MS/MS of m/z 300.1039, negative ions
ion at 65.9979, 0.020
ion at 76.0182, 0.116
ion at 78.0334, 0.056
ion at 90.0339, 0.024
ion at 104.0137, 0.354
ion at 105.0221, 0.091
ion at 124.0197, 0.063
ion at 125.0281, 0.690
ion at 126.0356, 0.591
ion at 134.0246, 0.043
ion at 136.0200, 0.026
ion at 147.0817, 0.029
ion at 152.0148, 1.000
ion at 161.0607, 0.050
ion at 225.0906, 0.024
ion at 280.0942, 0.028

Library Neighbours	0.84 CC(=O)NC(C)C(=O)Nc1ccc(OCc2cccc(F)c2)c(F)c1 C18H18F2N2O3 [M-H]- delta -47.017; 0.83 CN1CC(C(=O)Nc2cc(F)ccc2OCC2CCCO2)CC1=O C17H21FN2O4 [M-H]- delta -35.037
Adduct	[M-H]-
Neutral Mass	301.1114
Formula	C17H16FNO3
Smiles	Cc1cc2c(cc1C)C(C(=O)Nc1ccc(O)cc1F)CO2
Instrument	Bruker timsTOF Pro 2
Collision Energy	40 eV
Ccs	198.2
